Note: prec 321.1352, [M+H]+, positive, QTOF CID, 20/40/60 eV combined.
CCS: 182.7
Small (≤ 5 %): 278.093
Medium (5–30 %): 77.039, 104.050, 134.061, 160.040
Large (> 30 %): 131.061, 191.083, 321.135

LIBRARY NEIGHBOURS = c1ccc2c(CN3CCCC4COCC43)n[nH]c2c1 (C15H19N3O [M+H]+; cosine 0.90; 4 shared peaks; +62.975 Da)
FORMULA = C18H16N4O2
PRECURSOR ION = C18H17N4O2+
SMILES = Cc1ccc2oc(C(=O)N(C)Cc3nc4ccccc4[nH]3)cc2n1
